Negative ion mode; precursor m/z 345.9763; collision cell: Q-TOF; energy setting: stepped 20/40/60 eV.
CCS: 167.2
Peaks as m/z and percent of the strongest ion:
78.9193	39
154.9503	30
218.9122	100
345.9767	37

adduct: [M-H]-
formula: C12H14BrNO4S
smiles: c1cc(Br)ccc1S(=O)(=O)N1CCCCC1C(=O)O
